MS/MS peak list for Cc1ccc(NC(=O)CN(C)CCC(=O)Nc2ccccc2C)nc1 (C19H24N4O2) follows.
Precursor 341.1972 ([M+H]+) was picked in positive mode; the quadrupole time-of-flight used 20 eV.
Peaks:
192.1134,100 = C10H14N3O+
149.0713,98 = C8H9N2O+
341.1974,74 = C19H25N4O2+
205.1339,63 = C12H17N2O+
193.1238,17
121.0764,17 = C7H9N2+
180.1134,17 = C9H14N3O+
162.0919,5 = C10H12NO+
109.0767,2 = C6H9N2+
164.1186,2 = C9H14N3+
